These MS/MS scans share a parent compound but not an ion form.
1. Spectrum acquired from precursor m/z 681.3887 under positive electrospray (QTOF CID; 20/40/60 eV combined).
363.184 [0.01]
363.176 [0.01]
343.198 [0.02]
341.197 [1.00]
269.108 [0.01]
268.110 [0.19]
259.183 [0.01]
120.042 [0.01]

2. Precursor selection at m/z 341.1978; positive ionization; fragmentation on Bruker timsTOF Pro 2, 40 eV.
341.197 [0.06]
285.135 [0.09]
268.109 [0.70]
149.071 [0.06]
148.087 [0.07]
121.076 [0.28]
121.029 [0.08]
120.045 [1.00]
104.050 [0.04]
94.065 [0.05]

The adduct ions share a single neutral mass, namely 340.1907 from 681.3887 as [2M+H]+; 340.1905 from 341.1978 as [M+H]+.
Anyone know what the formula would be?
C19H24N4O2
Give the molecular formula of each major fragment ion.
from the [M+H]+ precursor, 285.135 C15H17N4O2+, 268.109 C15H14N3O2+, 148.087 C8H10N3+, 121.076 C7H9N2+, 120.045 C7H6NO+
Resolved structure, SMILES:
CCC(C)NC(=O)c1ccc(NC(=O)C2CCn3cncc3C2)cc1
Name:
N-{4-[(butan-2-yl)carbamoyl]phenyl}-5H,6H,7H,8H-imidazo[1,5-a]pyridine-7-carboxamide
